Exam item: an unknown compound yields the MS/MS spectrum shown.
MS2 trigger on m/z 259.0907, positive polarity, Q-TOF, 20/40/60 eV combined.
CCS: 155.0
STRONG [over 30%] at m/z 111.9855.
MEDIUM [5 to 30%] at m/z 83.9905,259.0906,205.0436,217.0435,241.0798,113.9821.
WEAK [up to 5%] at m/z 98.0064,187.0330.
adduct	[M+H]+
neutral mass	258.0827
formula	C14H14N2OS
rdbe	9
groups	amide, benzene ring, thiazole
smiles	C=CCCc1ccccc1NC(=O)c1cscn1
name	N-[2-(but-3-en-1-yl)phenyl]-1,3-thiazole-4-carboxamide
